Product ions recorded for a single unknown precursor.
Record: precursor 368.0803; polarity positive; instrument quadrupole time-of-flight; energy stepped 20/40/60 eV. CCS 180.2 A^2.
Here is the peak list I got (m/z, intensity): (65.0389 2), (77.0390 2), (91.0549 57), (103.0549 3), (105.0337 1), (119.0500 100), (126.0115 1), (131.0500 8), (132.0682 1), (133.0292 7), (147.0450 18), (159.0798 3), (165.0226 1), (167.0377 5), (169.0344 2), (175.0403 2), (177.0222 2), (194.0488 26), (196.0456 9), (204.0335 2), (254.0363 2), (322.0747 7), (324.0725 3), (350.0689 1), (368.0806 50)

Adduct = [M+H]+
Formula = C19H14ClN3O3
Groups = lactone, amide, benzene ring, pyrazole, aryl chloride
Smiles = O=C1OC(C(=O)Nc2cc(Cl)ccc2-n2cccn2)Cc2ccccc21
